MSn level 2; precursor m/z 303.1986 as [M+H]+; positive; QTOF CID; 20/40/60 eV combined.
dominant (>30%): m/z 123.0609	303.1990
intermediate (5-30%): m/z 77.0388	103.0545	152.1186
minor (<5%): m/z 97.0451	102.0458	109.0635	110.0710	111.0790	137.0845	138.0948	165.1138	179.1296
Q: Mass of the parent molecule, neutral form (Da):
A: 302.1907
Q: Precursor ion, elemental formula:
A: C17H24FN4+
Q: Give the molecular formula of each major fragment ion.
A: 179.1296 C9H15N4+, 152.1186 C8H14N3+, 123.0609 C8H8F+, 103.0545 C8H7+, 77.0388 C6H5+
Q: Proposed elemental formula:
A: C17H23FN4
Q: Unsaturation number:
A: 8
Q: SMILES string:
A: Cc1cc(CN2CCn3c(CC(C)C)nnc3C2)ccc1F
